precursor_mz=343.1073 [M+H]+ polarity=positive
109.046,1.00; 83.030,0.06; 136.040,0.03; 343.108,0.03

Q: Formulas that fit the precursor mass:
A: C16H14F4N2O2 (+2.6 ppm), C9H17F2N6O4P (-4.9 ppm), C13H15FN4O6 (+7.2 ppm), C15H16F2N2O5 (-7.9 ppm), C12H19N6O2PS (-8.1 ppm); 90 CHNOPSFCl formulas within 10 ppm
Q: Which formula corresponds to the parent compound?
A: C16H14F4N2O2
Q: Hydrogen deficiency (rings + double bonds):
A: 9
Q: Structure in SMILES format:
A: Cc1cc(=O)c(C(=O)N(Cc2ccc(F)cc2)CC(F)(F)F)c[nH]1
Q: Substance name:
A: N-[(4-fluorophenyl)methyl]-6-methyl-4-oxo-N-(2,2,2-trifluoroethyl)-1,4-dihydropyridine-3-carboxamide
Q: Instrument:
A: Bruker timsTOF Pro 2
Q: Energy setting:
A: stepped 20/40/60 eV
Q: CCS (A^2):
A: 172.9
